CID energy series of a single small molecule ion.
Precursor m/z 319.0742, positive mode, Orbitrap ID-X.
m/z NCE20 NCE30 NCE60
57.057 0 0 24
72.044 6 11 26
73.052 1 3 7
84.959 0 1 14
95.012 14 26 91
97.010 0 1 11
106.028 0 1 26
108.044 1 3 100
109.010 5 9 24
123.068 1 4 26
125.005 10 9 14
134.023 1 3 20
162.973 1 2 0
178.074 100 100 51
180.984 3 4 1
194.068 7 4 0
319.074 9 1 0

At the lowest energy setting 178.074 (C9H10N2O2+) is the base peak; at the highest, 108.044 (C6H6NO+) is.
Selected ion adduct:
[M+H]+
Which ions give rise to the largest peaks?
178.074 C9H10N2O2+; 134.023 C7H4NO2+; 125.005 C6H5OS+; 108.044 C6H6NO+; 106.028 C6H4NO+; 97.010 C5H5S+
Which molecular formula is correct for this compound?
C15H14N2O4S
What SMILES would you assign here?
CN(C)c1oc(-c2ccco2)nc1S(=O)(=O)c1ccccc1
